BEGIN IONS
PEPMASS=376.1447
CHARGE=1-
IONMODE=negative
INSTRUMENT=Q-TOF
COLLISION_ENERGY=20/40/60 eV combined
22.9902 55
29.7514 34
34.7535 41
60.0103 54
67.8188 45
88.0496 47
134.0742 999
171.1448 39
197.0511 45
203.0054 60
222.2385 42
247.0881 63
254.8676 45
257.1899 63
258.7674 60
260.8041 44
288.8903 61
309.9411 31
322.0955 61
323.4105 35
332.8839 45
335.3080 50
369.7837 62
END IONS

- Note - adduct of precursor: [M-H]-
- Uncharged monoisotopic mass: 377.1522
- Deduce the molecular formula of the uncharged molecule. C17H23N5O3S
- Anyone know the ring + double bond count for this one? 9
- Title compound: 3-(piperidine-1-sulfonyl)-N-[3-(1H-1,2,3-triazol-1-yl)propyl]benzamide
- Output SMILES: O=C(NCCCn1ccnn1)c1cccc(S(=O)(=O)N2CCCCC2)c1
